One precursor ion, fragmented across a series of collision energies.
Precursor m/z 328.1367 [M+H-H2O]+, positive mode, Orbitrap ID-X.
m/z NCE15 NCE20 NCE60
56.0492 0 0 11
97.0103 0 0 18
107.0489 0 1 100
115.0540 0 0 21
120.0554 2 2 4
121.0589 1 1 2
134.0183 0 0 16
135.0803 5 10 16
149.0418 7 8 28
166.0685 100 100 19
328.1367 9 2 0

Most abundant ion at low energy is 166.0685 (C9H12NS+); at high energy it is 107.0489 (C7H7O+).
Question: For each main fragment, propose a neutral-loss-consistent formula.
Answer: 166.0685 C9H12NS+, 149.0418 C9H9S+, 135.0803 C9H11O+, 134.0183 C8H6S+, 115.0540 C9H7+, 107.0489 C7H7O+, 97.0103 C5H5S+, 56.0492 C3H6N+
Question: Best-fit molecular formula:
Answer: C19H23NO3S
Question: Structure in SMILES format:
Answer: C(C)Oc1ccc(CC(=O)NCC(O)(c2cccs2)C2CC2)cc1
